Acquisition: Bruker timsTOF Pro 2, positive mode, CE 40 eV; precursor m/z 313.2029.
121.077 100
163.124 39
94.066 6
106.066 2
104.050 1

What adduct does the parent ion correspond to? [M+H]+
Which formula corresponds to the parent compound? C18H24N4O
Putative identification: 4,5-dimethyl-N-[2-(propan-2-yl)-4,5,6,7-tetrahydro-2H-indazol-7-yl]pyridine-2-carboxamide
Candidate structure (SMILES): c1(C)cc(C(=O)NC2CCCc3cn(C(C)C)nc32)ncc1C
